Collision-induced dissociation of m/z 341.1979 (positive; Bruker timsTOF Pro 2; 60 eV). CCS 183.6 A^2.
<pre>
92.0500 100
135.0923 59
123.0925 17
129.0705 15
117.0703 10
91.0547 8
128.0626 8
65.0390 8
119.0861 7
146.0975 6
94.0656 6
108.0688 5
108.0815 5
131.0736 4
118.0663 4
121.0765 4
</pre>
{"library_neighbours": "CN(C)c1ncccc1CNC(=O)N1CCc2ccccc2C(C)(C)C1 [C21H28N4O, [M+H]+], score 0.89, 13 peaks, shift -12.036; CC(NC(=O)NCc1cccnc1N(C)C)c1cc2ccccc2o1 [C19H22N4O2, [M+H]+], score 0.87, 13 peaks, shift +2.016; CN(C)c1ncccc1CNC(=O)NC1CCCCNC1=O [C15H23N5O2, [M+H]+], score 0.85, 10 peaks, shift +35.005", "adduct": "[M+H]+", "formula": "C19H24N4O2", "smiles": "CN(C)c1ncccc1CNC(=O)N1CCc2ccccc2C1CO"}
